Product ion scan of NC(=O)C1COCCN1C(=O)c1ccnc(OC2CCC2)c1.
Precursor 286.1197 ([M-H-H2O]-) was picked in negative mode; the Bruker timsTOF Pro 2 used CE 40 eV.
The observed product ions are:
81.0467	999
178.0879	743
213.0907	162
108.0330	127
200.0830	80
124.0511	71
134.0971	52
80.0385	43
73.0299	43
204.0662	31
132.0815	26
160.0766	26
Collision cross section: 173.8
